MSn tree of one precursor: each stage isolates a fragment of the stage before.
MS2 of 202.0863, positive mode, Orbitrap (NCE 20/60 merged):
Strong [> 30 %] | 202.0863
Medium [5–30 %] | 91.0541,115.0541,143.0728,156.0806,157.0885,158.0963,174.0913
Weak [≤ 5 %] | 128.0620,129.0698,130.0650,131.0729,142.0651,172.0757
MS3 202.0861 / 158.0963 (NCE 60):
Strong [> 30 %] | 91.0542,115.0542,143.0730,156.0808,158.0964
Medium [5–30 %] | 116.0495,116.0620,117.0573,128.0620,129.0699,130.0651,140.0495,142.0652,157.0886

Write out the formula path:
C12H12NO2+, minus CO2 gives C11H12N+
{"adduct": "[M+H]+", "formula": "C12H11NO2", "smiles": "Cc1nc2ccccc2c(C(=O)O)c1C"}
